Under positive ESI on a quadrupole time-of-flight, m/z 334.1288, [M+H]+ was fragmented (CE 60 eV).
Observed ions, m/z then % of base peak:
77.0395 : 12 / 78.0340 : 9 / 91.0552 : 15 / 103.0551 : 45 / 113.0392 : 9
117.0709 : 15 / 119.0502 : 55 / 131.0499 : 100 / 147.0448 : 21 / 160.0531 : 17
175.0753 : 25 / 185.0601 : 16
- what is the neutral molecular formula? C17H19NO6
- Which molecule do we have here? 4-[2-(2,3-dihydro-1,4-benzodioxin-6-yl)cyclopropanecarbonyl]morpholine-2-carboxylic acid
- Give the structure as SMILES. O=C(O)C1CN(C(=O)C2CC2c2ccc3c(c2)OCCO3)CCO1
